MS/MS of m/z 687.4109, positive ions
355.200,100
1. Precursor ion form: [2M+Na]+
2. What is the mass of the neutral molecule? 332.2100
3. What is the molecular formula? C19H28N2O3
4. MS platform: Bruker timsTOF Pro 2
5. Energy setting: stepped 20/40/60 eV
6. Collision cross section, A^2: 269.8
